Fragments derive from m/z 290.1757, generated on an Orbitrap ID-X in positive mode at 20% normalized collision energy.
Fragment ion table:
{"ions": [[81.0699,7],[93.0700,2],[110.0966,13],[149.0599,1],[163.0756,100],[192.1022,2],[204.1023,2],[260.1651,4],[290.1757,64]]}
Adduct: [M+H]+
Formula: C17H23NO3
Smiles: CCOc1cc(C(=O)N2CCC3(CCO3)CC2)ccc1C
